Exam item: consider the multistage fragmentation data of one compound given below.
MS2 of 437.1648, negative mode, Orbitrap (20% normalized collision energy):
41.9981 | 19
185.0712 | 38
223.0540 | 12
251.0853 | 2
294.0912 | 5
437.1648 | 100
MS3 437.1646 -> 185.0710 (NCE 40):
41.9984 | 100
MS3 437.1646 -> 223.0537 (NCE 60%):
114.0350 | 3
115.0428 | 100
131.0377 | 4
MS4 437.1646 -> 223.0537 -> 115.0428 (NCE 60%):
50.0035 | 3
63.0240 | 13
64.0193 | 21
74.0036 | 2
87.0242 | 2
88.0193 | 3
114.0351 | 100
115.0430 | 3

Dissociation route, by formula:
C23H25N4O3S- -(C13H14N2O)-> C10H11N2O2S- -(C2H6NO2S)-> C8H5N-
{"adduct": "[M-H]-", "formula": "C23H26N4O3S", "smiles": "CCn1c(C(=O)NCCc2c[nH]c3ccccc23)cc2cc(S(=O)(=O)N(C)C)ccc21", "name": "5-(DIMETHYLSULFAMOYL)-1-ETHYL-N-[2-(1H-INDOL-3-YL)ETHYL]-1H-INDOLE-2-CARBOXAMIDE"}
